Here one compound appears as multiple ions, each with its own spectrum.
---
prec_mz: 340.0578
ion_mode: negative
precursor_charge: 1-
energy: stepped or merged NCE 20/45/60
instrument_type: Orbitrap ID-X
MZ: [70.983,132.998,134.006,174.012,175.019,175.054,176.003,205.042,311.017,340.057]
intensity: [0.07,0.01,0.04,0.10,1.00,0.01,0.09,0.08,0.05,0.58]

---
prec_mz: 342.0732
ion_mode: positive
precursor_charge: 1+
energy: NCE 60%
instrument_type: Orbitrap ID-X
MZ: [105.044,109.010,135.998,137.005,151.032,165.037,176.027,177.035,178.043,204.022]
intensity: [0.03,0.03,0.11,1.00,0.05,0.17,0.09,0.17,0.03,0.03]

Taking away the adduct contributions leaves 341.0651 from 340.0578 as [M-H]-, 341.0659 from 342.0732 as [M+H]+.
1. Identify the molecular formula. C17H15N3OS2
2. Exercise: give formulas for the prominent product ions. from the [M+H]+ precursor, 177.035 C8H7N3S+; 176.027 C8H6N3S+; 165.037 C9H9OS+; 137.005 C7H5OS+; 135.998 C7H4OS+
3. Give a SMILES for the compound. CCSc1ccc(C(=O)Nc2nc(-c3cccnc3)cs2)cc1
